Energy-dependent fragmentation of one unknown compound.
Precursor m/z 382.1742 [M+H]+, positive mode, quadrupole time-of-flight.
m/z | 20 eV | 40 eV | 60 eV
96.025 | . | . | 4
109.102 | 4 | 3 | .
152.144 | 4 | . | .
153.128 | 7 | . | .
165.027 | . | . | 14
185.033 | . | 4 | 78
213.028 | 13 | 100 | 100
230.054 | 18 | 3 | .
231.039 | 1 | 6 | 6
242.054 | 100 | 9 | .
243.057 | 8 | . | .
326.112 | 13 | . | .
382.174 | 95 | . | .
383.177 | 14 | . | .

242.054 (C10H7F3N3O+) is most intense at low collision energy but is overtaken by 213.028 (C9H4F3N2O+) at high collision energy.
fragments: 326.112 C15H15F3N3O2+, 242.054 C10H7F3N3O+, 230.054 C9H7F3N3O+, 213.028 C9H4F3N2O+, 185.033 C8H4F3N2+
formula: C19H22F3N3O2
smiles: CC(C)C1N(C(=O)c2cccn3cc(C(F)(F)F)nc23)CC12CCOCC2
